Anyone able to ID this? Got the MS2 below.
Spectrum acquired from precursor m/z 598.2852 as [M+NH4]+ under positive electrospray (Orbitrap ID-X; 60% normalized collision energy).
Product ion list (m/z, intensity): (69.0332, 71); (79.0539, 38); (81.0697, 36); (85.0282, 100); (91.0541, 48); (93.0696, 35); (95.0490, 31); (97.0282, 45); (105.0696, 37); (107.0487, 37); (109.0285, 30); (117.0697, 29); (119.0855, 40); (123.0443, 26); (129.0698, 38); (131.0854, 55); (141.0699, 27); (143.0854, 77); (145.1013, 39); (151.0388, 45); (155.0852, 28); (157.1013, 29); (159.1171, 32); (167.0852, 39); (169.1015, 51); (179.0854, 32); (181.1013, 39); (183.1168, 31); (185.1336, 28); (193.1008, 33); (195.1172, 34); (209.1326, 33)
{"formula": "C29H40O12", "groups": "alcohol; glycoside; epoxide; steroid-type tetracycle", "smiles": "CC12CCC3C(CCC4(OC5OC(CO)C(O)C(O)C5O)C5OC5CCC34O)C1(O)CC(O)C2c1ccc(=O)oc1"}
